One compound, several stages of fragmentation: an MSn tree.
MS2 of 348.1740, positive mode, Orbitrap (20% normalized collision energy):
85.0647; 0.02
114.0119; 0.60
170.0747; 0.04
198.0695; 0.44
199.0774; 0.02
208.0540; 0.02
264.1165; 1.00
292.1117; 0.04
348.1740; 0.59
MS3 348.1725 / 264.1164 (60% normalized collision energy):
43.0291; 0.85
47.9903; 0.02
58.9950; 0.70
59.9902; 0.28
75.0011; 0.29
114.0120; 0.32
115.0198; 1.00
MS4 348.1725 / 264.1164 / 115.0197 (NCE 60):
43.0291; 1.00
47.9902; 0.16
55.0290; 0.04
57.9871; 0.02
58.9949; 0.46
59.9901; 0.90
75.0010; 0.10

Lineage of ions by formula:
C18H26N3O2S+, minus C5H8O gives C13H18N3OS+, minus C10H13O gives C3H5N3S+
Selected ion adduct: [M+H]+. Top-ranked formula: C18H25N3O2S. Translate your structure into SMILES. CCCCC(=O)Nc1nnc(COc2ccc(C(C)(C)C)cc2)s1.
